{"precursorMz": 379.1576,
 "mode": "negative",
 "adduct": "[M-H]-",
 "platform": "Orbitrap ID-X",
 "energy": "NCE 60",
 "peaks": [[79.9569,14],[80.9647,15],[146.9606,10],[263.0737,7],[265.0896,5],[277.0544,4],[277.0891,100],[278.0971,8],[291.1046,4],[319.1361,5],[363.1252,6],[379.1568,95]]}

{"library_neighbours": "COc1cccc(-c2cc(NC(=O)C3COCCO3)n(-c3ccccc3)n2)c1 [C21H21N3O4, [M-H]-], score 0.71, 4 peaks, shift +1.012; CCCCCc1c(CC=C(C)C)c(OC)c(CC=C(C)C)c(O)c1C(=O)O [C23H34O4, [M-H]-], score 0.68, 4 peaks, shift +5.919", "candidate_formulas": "C20H28O5S (-2.3 ppm), C24H20N4O (+3.1 ppm), C19H26FN2O3P (-4.3 ppm); 47 CHNOPSFCl formulas within 5 ppm", "formula": "C20H28O5S", "fragments": "278.0971 C15H18O3S-; 277.0891 C15H17O3S-; 263.0737 C14H15O3S-; 80.9647 HO3S-; 79.9569 O3S-", "diagnostic_ions": "79.9569 = SO3 radical anion", "class": "Prenol lipids / Diterpenoids", "name": "Ecabet", "smiles": "CC(C)c1cc2c(cc1S(=O)(=O)O)C1(C)CCCC(C)(C(=O)O)C1CC2"}
